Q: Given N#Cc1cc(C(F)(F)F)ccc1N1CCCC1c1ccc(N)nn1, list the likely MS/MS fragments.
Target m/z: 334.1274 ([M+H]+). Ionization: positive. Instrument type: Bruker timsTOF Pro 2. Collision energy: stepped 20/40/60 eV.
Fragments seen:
(334.128 100) "C16H15F3N5+"
(148.087 47) "C8H10N3+"
(314.122 46) "C16H14F2N5+"
(199.048 32) "C9H6F3N2+"
(136.087 28) "C7H10N3+"
(134.072 26) "C7H8N3+"
(239.079 23) "C12H10F3N2+"
(135.079 17) "C7H9N3+"
(133.064 17) "C7H7N3+"
(146.072 16) "C8H8N3+"
(96.056 14) "C4H6N3+"
(197.033 13) "C9H4F3N2+"
(222.053 11) "C12H7F3N+"
(122.072 10) "C6H8N3+"
(225.064 7) "C11H8F3N2+"
(119.061 7) "C7H7N2+"
(172.037 6) "C8H5F3N+"
(110.072 4) "C5H8N3+"
(131.061 4) "C8H7N2+"
(170.022 4) "C8H3F3N+"
